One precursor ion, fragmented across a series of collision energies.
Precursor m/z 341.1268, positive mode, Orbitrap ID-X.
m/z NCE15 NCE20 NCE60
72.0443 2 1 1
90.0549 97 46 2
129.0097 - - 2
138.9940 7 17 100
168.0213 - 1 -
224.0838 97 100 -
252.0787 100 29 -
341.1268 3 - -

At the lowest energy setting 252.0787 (C13H15ClNO2+) is the base peak; at the highest, 138.9940 (C7H4ClO+) is.
1. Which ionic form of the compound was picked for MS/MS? [M+H]+
2. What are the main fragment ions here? 252.0787 C13H15ClNO2+; 224.0838 C12H15ClNO+; 138.9940 C7H4ClO+; 90.0549 C3H8NO2+
3. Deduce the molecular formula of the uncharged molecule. C16H21ClN2O4
4. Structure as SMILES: CC(C)CC(NC(=O)c1ccc(Cl)cc1)C(=O)NCCC(=O)O
